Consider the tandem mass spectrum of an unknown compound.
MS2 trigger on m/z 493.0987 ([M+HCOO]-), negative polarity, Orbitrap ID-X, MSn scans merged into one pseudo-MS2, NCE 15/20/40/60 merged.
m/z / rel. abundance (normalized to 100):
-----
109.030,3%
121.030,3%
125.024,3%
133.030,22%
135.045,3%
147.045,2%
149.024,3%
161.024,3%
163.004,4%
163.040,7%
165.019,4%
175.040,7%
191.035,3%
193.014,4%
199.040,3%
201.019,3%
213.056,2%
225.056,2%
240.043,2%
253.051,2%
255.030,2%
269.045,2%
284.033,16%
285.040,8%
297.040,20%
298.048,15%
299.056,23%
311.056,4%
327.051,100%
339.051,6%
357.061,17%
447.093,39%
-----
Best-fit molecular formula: C21H20O11
Chemical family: Flavonoid glycosides
Structure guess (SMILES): O=c1cc(-c2ccc(O)c(O)c2)oc2c(C3OC(CO)C(O)C(O)C3O)c(O)cc(O)c12
Which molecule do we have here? Orientin
